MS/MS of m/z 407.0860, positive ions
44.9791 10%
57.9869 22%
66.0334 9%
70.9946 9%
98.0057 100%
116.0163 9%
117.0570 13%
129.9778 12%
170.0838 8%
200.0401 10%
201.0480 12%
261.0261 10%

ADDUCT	[M+H]+
NEUTRAL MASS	406.0783
FORMULA	C18H14N8S2
FRAGMENTS	261.0261 C11H9N4S2+; 70.9946 C3H3S+; 44.9791 CHS+
SMILES	C(#CCSc1nnn(-c2ccccc2)n1)CSc1nnn(-c2ccccc2)n1
INSTRUMENT	Orbitrap ID-X
COLLISION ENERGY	NCE 15/20/60 merged
